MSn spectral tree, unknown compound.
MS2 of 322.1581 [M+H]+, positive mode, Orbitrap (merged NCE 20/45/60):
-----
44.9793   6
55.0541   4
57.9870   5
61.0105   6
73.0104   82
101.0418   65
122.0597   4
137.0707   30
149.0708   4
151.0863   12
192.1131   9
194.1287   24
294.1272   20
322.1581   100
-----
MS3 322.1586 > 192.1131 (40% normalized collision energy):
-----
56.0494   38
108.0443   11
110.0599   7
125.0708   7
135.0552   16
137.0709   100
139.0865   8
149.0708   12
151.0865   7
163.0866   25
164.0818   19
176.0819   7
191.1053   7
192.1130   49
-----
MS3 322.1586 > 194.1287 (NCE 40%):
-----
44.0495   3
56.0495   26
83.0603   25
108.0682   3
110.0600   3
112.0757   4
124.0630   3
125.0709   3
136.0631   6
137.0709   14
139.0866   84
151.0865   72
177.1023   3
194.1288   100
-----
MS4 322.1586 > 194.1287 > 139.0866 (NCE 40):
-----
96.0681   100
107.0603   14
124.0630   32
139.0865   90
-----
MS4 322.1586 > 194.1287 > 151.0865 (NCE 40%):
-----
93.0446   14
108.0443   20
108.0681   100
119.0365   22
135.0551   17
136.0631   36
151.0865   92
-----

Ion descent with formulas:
C16H24N3O2S+ -(C6H10OS)-> C10H14N3O+
C16H24N3O2S+ -(C6H8OS)-> C10H16N3O+ -(C3H5N)-> C7H11N2O+
C16H24N3O2S+ -(C6H8OS)-> C10H16N3O+ -(C2H5N)-> C8H11N2O+
{"formula": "C16H23N3O2S", "smiles": "COc1cncc(N2CCN(C(=O)C3(SC)CCC3)CC2)c1"}
